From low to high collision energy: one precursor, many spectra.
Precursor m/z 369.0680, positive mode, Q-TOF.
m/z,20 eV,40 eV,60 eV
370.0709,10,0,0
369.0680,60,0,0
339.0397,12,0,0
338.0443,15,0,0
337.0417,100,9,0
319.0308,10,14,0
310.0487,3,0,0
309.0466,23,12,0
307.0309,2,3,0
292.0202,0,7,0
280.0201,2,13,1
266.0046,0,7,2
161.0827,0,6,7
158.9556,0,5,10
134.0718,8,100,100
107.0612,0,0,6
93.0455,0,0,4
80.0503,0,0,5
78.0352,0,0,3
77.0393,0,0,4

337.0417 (C12H14BrN6O+) rules the low-energy spectrum, and 134.0718 (C7H8N3+) rules the high-energy one.
Adduct	[M+H]+
Formula	C13H17BrN6O2
Smiles	COCc1nc2n(n1)CC(NC(=O)Cn1cc(Br)cn1)CC2
